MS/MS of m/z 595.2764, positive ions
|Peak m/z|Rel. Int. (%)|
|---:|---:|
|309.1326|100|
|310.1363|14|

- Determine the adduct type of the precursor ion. [2M+Na]+
- What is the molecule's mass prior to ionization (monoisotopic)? 286.1430
- Which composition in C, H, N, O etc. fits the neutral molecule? C15H18N4O2
- Rings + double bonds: 9
- Which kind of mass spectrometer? Bruker timsTOF Pro 2
- CE: stepped 20/40/60 eV
- Collision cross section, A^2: 233.2
